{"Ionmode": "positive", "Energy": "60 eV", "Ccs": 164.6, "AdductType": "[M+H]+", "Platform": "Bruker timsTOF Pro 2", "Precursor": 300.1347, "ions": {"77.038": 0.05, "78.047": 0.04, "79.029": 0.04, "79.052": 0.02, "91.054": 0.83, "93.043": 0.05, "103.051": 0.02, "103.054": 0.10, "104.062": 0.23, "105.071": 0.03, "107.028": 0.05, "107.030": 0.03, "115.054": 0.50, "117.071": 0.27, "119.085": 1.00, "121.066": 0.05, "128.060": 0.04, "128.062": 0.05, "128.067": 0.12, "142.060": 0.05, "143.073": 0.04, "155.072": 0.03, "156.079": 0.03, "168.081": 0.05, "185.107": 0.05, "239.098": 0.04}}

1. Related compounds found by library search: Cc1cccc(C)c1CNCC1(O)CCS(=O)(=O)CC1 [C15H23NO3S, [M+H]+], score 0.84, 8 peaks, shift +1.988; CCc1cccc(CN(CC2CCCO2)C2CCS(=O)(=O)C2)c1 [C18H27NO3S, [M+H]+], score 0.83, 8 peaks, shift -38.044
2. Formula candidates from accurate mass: C16H17N3O3 (+1.4 ppm), C13H18FN3O4 (-2.4 ppm), C9H14FN9O2 (+6.6 ppm), C11H23FNO5P (-7.9 ppm), C14H16F3N3O (+9.6 ppm); 32 CHNOPSFCl formulas within 10 ppm
3. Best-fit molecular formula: C16H17N3O3
4. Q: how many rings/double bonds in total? 10
5. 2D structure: Cc1ccc(C)c(CN(C)C(=O)c2cnc(C(=O)O)cn2)c1
6. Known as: 5-{[(2,5-dimethylphenyl)methyl](methyl)carbamoyl}pyrazine-2-carboxylic acid
